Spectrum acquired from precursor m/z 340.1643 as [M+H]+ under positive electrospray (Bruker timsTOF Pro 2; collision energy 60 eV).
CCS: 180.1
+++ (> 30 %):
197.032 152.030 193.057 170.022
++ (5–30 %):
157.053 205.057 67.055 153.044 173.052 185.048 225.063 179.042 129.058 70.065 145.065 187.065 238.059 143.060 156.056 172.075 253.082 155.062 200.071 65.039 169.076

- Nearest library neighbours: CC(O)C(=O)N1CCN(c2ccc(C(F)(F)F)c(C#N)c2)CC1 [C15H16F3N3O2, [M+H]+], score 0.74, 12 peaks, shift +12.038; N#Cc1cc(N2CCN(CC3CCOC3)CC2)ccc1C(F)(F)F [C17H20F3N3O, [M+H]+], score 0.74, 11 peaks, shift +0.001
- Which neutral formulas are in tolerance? C17H20F3N3O (+3.5 ppm), C16H22FN3O4 (-7.1 ppm), C12H23F2N5O2S (+8.8 ppm); 42 CHNOPSFCl formulas within 10 ppm
- Anyone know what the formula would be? C17H20F3N3O
- Main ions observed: 205.057 C11H7F2N2+; 197.032 C9H4F3N2+; 193.057 C10H7F2N2+; 170.022 C8H3F3N+; 152.030 C8H4F2N+
- Anyone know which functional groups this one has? tertiary amine; aniline nitrogen; nitrile; benzene ring; piperazine; trifluoromethyl
- So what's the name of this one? 5-[4-(oxan-4-yl)piperazin-1-yl]-2-(trifluoromethyl)benzonitrile
- In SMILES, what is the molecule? C1CN(c2ccc(C(F)(F)F)c(C#N)c2)CCN1C1CCOCC1
